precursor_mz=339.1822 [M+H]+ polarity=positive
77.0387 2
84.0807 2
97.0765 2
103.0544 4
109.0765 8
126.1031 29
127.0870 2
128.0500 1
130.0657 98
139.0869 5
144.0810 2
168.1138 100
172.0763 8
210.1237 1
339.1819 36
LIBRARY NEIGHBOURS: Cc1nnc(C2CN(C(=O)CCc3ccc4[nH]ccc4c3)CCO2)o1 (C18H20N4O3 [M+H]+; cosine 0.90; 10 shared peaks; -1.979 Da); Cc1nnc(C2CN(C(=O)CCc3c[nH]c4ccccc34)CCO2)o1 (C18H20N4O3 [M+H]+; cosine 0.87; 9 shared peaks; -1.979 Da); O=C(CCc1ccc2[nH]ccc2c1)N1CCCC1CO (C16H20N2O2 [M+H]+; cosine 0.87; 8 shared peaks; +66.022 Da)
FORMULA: C19H22N4O2
FRAGMENTS: 172.0763 C11H10NO+; 168.1138 C8H14N3O+; 139.0869 C7H11N2O+; 130.0657 C9H8N+; 126.1031 C6H12N3+; 109.0765 C6H9N2+
SMILES: Cc1nc(C2CCCN(C(=O)CCc3c[nH]c4ccccc34)C2)no1
INSTRUMENT: Bruker timsTOF Pro 2
COLLISION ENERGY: 20/40/60 eV combined
CCS: 180.1
